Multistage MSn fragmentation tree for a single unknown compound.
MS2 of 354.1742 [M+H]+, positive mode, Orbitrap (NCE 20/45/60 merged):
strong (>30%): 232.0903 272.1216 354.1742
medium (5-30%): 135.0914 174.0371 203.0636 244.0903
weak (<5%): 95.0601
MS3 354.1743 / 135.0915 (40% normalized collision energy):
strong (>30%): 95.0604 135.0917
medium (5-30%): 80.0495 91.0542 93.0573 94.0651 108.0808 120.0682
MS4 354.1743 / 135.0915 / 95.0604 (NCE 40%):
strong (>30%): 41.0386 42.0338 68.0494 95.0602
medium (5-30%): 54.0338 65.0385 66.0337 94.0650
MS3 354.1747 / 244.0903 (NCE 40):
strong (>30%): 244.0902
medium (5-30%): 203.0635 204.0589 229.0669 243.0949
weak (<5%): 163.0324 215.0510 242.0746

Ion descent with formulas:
C19H24N5S+, minus C11H13N3S gives C8H11N2+, minus C3H4 gives C5H7N2+
C19H24N5S+, minus C6H10N2 gives C13H14N3S+
1. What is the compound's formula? C19H23N5S
2. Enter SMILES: c1(N2CC(Cn3cc(C)cn3)C2)nc(C)nc2sc3c(c12)CCCC3
